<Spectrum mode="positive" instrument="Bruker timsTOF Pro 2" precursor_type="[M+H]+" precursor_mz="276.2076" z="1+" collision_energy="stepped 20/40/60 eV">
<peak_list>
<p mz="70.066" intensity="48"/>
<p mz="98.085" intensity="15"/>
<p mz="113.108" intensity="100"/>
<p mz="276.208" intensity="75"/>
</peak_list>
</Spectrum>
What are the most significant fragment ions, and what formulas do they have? 113.108 C6H13N2+; 98.085 C5H10N2+; 70.066 C4H8N+
m/z 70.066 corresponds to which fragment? C4H8N+
Based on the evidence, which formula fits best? C16H25N3O
How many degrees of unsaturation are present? 6
Key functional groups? amide; tertiary amine; benzene ring; piperazine
Can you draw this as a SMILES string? CC(C)c1cccc(NC(=O)CN2CCN(C)CC2)c1
